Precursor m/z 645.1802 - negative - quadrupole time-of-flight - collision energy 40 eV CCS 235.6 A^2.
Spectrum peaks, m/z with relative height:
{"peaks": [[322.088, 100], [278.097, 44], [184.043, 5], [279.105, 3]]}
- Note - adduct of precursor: [2M-H]-
- Which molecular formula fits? C14H17N3O4S
- Fragment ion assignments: 184.043 C8H10NO2S-
- Structure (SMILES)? Cc1cc(C(=O)O)cc(S(=O)(=O)NCc2cnn(C)c2)c1C
